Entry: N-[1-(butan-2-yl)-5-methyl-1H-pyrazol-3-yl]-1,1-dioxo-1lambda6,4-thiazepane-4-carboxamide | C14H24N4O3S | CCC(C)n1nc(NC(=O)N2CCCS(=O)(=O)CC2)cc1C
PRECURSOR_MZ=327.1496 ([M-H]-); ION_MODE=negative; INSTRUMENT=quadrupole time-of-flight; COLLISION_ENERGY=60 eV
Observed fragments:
strong (>30%): 95.050 [C6H7O-] 63.963 [O2S-]
medium (5-30%): 96.057 [C4H6N3-]
weak (<5%): 291.107 152.119 [C8H14N3-] 133.074 90.984 [C2H3O2S-] 82.031 [C4H4NO-] 78.987 [CH3O2S-]
